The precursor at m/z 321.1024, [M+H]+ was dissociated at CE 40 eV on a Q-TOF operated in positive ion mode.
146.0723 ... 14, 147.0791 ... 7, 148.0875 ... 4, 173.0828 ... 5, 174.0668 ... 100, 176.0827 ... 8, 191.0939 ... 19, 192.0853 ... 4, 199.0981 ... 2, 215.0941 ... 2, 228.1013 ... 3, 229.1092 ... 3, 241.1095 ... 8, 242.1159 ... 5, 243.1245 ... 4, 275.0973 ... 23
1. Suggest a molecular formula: C14H16N4O3S
2. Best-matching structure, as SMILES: Cc1nn(C)c2ncc(C(=O)NC3(C(=O)O)CCSC3)cc12
